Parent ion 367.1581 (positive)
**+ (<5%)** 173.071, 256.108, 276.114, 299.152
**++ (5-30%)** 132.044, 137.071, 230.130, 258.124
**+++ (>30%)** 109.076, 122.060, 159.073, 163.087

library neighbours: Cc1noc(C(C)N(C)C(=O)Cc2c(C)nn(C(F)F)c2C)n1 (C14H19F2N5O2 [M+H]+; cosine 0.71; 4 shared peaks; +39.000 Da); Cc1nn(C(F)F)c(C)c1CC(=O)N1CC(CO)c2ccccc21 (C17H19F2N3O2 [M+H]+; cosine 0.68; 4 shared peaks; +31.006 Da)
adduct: [M+H]+
formula: C17H20F2N4O3
fragments: 258.124 C14H16N3O2+, 173.071 C10H9N2O+, 163.087 C9H11N2O+, 159.073 C7H9F2N2+, 137.071 C7H9N2O+, 132.044 C8H6NO+, 122.060 C7H8NO+, 109.076 C6H9N2+
smiles: CNC(=O)COc1cccc(NC(=O)Cc2c(C)nn(C(F)F)c2C)c1
instrument: Bruker timsTOF Pro 2
collision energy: 40 eV
ccs: 173.3
